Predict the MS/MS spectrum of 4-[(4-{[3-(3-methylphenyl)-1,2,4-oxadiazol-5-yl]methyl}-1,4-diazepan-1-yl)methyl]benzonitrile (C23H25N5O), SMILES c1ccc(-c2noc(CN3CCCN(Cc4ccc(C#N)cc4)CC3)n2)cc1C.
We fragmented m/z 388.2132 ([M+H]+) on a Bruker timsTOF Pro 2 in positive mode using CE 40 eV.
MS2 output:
-----
70.065; 12 C4H8N+
82.065; 13 C5H8N+
84.081; 39 C5H10N+
98.096; 13 C6H12N+
116.050; 50 C8H6N+
145.077; 12 C9H9N2+
159.092; 39 C10H11N2+
171.092; 18 C11H11N2+
183.092; 17 C12H11N2+
185.108; 31 C12H13N2+
197.108; 14 C13H13N2+
228.150; 100 C14H18N3+
-----
